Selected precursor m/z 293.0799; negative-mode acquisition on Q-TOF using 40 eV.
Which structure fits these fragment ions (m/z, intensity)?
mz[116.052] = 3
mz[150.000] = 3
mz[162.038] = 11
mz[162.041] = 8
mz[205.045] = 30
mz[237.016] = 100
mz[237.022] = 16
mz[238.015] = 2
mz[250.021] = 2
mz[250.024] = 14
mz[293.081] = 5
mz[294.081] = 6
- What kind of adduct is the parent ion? [M-H]-
- Top-ranked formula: C14H18N2OS2
- Which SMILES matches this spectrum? CC(C)CSc1nc2sc3c(c2c(=O)[nH]1)CCCC3
